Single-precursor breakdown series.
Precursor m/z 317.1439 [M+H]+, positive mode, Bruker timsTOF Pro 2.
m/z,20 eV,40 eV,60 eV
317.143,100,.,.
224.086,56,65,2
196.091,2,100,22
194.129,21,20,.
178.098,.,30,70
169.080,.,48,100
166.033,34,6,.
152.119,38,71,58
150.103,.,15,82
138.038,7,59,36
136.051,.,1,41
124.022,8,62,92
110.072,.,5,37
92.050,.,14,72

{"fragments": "224.086 C10H14N3OS+; 196.091 C9H14N3S+; 194.129 C10H16N3O+; 178.098 C9H12N3O+; 166.033 C8H8NOS+; 152.119 C8H14N3+; 150.103 C8H12N3+; 138.038 C7H8NS+", "formula": "C16H20N4OS", "smiles": "Cn1nc2c(c1NC(=O)CSCc1ccccn1)CCCC2"}
